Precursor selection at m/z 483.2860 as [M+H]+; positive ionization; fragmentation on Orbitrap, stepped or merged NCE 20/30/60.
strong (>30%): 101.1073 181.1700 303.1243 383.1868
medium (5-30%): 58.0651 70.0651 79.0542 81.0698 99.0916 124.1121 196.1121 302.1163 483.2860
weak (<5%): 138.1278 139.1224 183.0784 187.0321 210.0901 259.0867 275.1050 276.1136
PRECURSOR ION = C29H35N6O+
FORMULA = C29H34N6O
RDBE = 16
CLASS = Benzenoids > Benzene and substituted derivatives > Diphenylethers
SMILES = CN1CCN(C2CCC(n3cc(-c4ccc(Oc5ccccc5)cc4)c4c(N)ncnc43)CC2)CC1
